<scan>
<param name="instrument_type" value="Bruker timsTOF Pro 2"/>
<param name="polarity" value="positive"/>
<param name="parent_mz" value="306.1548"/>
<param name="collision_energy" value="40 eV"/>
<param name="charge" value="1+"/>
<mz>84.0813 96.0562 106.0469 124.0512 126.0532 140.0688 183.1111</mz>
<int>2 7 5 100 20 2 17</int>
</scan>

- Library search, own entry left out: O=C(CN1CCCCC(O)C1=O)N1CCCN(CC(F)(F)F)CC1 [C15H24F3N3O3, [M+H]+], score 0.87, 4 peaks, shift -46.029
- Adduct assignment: [M+H]+
- Anyone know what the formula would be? C12H18F3N5O
- Suggested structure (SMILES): CC1CN(C(=O)Nc2ccn(C)n2)CCN1CC(F)(F)F
- State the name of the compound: 3-methyl-N-(1-methyl-1H-pyrazol-3-yl)-4-(2,2,2-trifluoroethyl)piperazine-1-carboxamide
